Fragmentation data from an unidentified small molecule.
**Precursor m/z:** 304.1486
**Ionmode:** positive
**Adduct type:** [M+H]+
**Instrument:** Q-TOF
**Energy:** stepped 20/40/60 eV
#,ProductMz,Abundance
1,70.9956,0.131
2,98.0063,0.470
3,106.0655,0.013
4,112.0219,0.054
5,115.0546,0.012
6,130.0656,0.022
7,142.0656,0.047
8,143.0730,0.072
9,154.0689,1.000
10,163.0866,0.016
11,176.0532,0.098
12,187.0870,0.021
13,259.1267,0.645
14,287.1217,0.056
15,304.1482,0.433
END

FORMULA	C16H21N3OS
SMILES	CC(C)(C)c1nc(CNc2ccc(CC(N)=O)cc2)cs1
NAME	2-(4-{[(2-tert-butyl-1,3-thiazol-4-yl)methyl]amino}phenyl)acetamide
